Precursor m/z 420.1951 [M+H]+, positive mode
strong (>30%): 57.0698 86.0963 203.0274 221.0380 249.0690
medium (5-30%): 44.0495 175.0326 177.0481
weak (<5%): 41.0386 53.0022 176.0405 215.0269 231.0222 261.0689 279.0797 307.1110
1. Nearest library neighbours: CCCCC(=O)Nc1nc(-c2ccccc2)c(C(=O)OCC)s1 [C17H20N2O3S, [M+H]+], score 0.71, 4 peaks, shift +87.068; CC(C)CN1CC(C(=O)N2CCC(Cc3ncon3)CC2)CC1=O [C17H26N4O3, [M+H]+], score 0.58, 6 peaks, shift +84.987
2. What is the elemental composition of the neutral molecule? C21H29N3O4S
3. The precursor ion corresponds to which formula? C21H30N3O4S+
4. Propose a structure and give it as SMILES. CCOC(=O)c1sc2nc3c(cc2c1NC(=O)CNCC(C)C)COC(C)(C)C3
5. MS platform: Orbitrap ID-X
6. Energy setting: NCE 60%
